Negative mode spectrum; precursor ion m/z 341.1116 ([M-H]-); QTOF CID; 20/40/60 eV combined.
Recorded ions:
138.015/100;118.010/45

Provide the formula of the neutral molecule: C19H16F2N2O2
Give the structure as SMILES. CCOc1ccc(C2CC2NC(=O)c2c(F)cc(C#N)cc2F)cc1
